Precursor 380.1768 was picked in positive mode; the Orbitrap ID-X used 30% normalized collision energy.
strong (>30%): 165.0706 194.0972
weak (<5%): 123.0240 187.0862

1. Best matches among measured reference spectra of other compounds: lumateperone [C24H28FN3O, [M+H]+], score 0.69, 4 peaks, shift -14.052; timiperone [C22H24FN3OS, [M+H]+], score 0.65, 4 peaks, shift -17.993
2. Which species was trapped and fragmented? [M+H]+
3. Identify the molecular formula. C22H22FN3O2
4. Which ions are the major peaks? 194.0972 C11H13FNO+; 165.0706 C10H10FO+
5. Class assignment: Organooxygen compounds / Carbonyl compounds
6. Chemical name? droperidol
7. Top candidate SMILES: O=C(CCCN1CC=C(n2c(=O)[nH]c3ccccc32)CC1)c1ccc(F)cc1
